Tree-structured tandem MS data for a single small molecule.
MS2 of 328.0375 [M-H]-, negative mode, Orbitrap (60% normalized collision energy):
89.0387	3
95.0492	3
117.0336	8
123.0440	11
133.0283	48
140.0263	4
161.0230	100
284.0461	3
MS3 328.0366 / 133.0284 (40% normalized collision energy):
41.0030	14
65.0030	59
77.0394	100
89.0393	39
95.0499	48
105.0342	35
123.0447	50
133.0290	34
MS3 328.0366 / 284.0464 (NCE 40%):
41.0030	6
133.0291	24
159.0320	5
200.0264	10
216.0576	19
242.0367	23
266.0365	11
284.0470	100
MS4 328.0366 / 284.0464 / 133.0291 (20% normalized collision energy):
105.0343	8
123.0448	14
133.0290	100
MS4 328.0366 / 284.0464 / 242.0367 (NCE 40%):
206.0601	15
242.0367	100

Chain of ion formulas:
C17H11ClNO4-, minus CO2 gives C16H11ClNO2-, minus C8H6ClN gives C8H5O2-
C17H11ClNO4-, minus CO2 gives C16H11ClNO2-, minus C2H2O gives C14H9ClNO-
Formula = C17H12ClNO4
Name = N-(5-chloro-2-methylphenyl)-7-hydroxy-2-oxo-2H-chromene-3-carboxamide
Smiles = Cc1ccc(Cl)cc1NC(=O)c1cc2ccc(O)cc2oc1=O
